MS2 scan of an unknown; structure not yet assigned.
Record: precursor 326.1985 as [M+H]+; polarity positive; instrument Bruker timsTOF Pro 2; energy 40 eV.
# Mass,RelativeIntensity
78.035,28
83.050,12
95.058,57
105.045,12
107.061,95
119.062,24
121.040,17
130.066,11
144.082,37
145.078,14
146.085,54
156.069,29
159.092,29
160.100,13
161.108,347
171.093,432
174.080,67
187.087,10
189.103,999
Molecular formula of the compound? C18H23N5O. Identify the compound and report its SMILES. CC1CN(c2ccccn2)CC1C(=O)N(C)CCc1cnccn1.
